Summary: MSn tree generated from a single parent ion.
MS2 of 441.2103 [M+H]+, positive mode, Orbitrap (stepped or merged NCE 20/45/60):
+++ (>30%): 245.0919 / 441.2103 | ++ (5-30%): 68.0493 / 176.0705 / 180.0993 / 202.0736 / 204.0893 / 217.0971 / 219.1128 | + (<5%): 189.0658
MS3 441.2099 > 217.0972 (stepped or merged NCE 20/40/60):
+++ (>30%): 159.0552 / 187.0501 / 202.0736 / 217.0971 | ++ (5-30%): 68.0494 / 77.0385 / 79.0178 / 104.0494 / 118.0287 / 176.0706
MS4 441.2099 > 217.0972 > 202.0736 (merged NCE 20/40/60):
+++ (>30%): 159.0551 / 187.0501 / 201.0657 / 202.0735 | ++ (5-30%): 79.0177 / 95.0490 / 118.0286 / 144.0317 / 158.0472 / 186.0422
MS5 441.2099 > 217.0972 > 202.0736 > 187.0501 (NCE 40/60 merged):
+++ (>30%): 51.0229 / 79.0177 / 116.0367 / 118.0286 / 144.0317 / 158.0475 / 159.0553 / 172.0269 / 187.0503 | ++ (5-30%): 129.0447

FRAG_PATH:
C21H28F3N4O3+ -(C9H15F3N2O)-> C12H13N2O2+ -(CH3)-> C11H10N2O2+ -(CH3)-> C10H7N2O2+
- Top-ranked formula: C21H27F3N4O3
- Identify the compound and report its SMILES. FC(F)(F)CN1CCC(CNC(=O)c2cc(-c3cc(OC)ccc3OC)nn2C)CC1
